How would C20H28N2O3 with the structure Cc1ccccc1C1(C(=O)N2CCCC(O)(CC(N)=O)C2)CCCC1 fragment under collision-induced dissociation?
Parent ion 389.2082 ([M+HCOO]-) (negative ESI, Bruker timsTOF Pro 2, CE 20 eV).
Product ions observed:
STRONG [>30%]: 343.203 [C20H27N2O3-] 284.166 [C18H22NO2-]
MEDIUM [5-30%]: 185.097 [C13H13O-]
CCS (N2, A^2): 188.4
